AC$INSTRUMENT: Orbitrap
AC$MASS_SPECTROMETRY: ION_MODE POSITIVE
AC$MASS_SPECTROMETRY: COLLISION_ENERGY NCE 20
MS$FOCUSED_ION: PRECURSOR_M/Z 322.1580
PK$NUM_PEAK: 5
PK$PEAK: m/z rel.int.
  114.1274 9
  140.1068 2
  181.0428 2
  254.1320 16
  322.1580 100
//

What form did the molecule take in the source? [M+H]+. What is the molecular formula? C16H23N3O2S. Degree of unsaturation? 7. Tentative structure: CCC1CCCCN1C(=O)Cc1csc(NC(=O)C2CC2)n1.
